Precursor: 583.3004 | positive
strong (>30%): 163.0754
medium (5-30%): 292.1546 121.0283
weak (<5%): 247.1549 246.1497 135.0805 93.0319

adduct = [2M+H]+
formula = C16H21NO4
smiles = CCCOc1cccc(C(=O)N2CCC(C)(C(=O)O)C2)c1
instrument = Bruker timsTOF Pro 2
collision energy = 60 eV
ccs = 240.6
